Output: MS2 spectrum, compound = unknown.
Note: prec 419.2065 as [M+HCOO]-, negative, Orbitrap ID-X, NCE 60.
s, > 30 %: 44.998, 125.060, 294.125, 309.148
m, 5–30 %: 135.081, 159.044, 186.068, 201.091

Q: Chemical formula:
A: C22H30O5
Q: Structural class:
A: Steroids and steroid derivatives / Hydroxysteroids
Q: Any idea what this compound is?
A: methylprednisolone
Q: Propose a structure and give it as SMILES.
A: CC1CC2C(C(O)CC3(C)C2CCC3(O)C(=O)CO)C2(C)C=CC(=O)C=C12
